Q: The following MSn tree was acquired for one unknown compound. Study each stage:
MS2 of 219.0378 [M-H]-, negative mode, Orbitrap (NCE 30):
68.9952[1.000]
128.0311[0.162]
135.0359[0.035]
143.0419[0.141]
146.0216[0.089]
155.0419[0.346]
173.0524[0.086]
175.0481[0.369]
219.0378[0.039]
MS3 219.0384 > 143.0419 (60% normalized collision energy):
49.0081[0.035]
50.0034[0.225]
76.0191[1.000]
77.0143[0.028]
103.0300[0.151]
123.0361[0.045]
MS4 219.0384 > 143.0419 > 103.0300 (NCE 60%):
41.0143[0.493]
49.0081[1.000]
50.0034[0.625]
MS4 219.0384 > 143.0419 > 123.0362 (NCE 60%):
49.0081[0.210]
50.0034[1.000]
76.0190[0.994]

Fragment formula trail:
C8H6F3N2O2- -(C2HFO2)-> C6H5F2N2- -(F2H2)-> C6H3N2-
C8H6F3N2O2- -(C2HFO2)-> C6H5F2N2- -(FH)-> C6H4FN2-
1. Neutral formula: C8H7F3N2O2
2. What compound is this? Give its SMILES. O=C(O)CNc1ccc(C(F)(F)F)cn1
